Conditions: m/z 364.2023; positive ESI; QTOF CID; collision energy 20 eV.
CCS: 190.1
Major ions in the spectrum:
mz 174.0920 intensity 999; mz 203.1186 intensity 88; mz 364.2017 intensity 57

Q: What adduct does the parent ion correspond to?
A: [M+H]+
Q: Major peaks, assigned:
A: 203.1186 C12H15N2O+, 174.0920 C11H12NO+
Q: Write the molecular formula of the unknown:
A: C22H25N3O2
Q: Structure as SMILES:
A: c1c(CNc2cccc(N3CCCCC3=O)c2)ccc2c1CCC(=O)N2C
